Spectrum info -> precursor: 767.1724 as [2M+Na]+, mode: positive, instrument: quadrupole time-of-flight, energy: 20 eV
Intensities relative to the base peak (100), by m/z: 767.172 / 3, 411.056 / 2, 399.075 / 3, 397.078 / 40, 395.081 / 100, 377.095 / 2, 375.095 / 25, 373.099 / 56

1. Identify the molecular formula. C16H21ClN2O4S
